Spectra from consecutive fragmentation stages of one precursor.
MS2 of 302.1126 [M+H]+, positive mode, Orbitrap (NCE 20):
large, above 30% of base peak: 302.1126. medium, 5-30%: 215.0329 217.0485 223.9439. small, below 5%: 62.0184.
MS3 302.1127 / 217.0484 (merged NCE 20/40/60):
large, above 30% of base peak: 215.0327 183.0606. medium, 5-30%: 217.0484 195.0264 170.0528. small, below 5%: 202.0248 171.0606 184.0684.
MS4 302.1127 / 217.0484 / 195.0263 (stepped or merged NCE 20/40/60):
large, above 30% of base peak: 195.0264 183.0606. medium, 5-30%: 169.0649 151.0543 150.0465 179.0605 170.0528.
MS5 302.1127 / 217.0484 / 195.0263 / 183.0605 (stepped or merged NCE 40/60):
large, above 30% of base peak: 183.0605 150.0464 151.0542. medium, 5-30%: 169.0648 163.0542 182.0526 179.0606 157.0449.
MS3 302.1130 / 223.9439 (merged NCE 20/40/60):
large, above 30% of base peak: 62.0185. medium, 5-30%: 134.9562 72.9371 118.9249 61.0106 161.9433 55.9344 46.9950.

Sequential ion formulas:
C16H17FN3S+, minus C3H7N3 gives C13H10FS+, minus FH3 gives C13H7S+
Formula	C16H16FN3S
Smiles	Fc1ccc(Sc2ccccc2CNC2=NCCN2)cc1
Name	N-(4,5-dihydro-1H-imidazol-2-yl)-N-{2-[(4-fluorophenyl)sulfanyl]benzyl}amine
